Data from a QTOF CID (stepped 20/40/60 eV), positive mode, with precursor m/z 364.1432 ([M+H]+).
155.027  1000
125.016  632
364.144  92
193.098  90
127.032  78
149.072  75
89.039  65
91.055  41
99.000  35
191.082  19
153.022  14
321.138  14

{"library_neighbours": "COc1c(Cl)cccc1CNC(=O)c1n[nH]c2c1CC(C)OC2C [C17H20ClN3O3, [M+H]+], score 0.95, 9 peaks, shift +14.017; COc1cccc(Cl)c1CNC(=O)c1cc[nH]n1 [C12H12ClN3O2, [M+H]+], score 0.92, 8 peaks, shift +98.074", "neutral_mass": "363.1350", "candidate_formulas": "C18H22ClN3O3 (+2.6 ppm), C14H20F3N5OS (+5.1 ppm), C12H27Cl2N3O5 (+8.7 ppm); 87 CHNOPSFCl formulas within 10 ppm", "formula": "C18H22ClN3O3", "smiles": "COc1cccc(Cl)c1CNC(=O)c1nn(C)c2c1CC(C)OC2C"}
